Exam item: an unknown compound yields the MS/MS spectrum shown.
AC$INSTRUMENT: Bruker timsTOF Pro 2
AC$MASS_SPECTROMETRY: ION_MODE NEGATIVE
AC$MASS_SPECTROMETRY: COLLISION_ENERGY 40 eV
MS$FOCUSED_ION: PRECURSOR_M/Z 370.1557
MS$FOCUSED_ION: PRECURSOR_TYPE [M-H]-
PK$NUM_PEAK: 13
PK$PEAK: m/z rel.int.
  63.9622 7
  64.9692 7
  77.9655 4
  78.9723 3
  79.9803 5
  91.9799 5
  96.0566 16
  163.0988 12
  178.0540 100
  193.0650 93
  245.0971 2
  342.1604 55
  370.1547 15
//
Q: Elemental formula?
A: C15H25N5O4S
Q: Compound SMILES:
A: CC1CN(S(=O)(=O)NC2CCCN(c3ccnn3C)C2=O)CC(C)O1
